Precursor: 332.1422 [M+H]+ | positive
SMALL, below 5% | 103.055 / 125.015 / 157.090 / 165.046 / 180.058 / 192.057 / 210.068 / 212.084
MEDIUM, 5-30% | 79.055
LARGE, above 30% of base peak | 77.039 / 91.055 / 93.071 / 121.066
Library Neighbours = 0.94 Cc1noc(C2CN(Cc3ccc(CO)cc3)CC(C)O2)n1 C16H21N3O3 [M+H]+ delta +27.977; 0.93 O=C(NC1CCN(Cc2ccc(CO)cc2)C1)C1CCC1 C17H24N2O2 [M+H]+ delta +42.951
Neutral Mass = 331.1339
Candidate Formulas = C17H21N3O2S (-1.6 ppm), C11H20F3N3O5 (-1.8 ppm), C19H22ClNO2 (+3.1 ppm), C10H18FN9OS (+3.1 ppm); 53 CHNOPSFCl formulas within 10 ppm
Formula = C19H22ClNO2
Fragments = 121.066 C8H9O+, 93.071 C7H9+, 91.055 C7H7+
Groups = alcohol; tertiary amine; benzene ring; pyrrolidine; aryl chloride
Smiles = c1cc(Cl)ccc1C1CN(Cc2ccc(CO)cc2)CC1CO
Name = [(3S,4R)-4-(4-chlorophenyl)-1-{[4-(hydroxymethyl)phenyl]methyl}pyrrolidin-3-yl]methanol
Instrument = Bruker timsTOF Pro 2
Collision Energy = 40 eV
Ccs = 184.8
